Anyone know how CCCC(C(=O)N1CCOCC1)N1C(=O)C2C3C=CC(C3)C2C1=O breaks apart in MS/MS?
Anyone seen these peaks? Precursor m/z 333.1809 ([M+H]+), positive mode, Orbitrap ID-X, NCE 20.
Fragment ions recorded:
267.1341 ... 100% | 218.1176 ... 55% | 333.1811 ... 43% | 246.1125 ... 14% | 152.0704 ... 13% | 88.0754 ... 3%
